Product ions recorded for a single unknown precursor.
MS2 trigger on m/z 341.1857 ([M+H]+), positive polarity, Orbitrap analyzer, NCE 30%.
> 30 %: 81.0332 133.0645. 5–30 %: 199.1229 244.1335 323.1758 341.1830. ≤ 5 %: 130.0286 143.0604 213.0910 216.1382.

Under [M+H]+, neutral M equals 341.1857 - 1.0073 = 340.1784 Da.
How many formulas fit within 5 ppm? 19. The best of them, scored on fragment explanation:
C20H24N2O3 -0.8 ppm, 100%
C15H25ClN6O +1.7 ppm, 94%
C13H24N8OS -2.8 ppm, 98%
Candidate C20H24N2O3 preferred (-0.8 ppm, RDBE 10); candidates such as C13H24N8OS achieve the same coverage only with more heteroatom kinds.
Main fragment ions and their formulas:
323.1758 C20H23N2O2+, loss of water (H2O)
244.1335 C15H18NO2+, loss of C5H7NO
199.1229 C13H15N2+, loss of C7H10O3
133.0645 C9H9O+, loss of C11H16N2O2
81.0332 C5H5O+, loss of C15H20N2O2
Observed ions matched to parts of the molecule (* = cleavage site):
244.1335 *C(=O)C1CCCN(C(=O)c2cc(C)cc(C)c2)C1
133.0645 *C(=O)c1cc(C)cc(C)c1
81.0332 *Cc1ccco1
Final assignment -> 1-(3,5-DIMETHYLBENZOYL)-N-[(FURAN-2-YL)METHYL]PIPERIDINE-3-CARBOXAMIDE, C20H24N2O3, Cc1cc(C)cc(C(=O)N2CCCC(C(=O)NCc3ccco3)C2)c1
